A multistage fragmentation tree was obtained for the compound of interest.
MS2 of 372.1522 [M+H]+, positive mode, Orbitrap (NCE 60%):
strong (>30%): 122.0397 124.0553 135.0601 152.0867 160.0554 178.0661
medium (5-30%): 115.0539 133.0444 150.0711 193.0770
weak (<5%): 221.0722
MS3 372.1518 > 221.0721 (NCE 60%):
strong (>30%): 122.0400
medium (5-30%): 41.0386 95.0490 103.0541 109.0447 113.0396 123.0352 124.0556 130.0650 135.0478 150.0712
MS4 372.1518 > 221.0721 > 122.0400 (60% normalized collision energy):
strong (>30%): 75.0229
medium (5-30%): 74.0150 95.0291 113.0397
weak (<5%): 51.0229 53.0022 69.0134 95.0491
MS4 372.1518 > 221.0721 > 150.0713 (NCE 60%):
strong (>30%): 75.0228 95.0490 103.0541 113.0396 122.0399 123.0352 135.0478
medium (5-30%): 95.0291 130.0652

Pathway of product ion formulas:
C20H20F2N3O2+ -(C9H10FN)-> C11H10FN2O2+ -(C4H5NO2)-> C7H5FN+
C20H20F2N3O2+ -(C9H10FN)-> C11H10FN2O2+ -(C2HNO2)-> C9H9FN+
- Neutral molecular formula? C20H19F2N3O2
- Proposed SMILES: O=C(NC1CCN(c2ccccc2F)C1=O)N1CCc2cc(F)ccc2C1
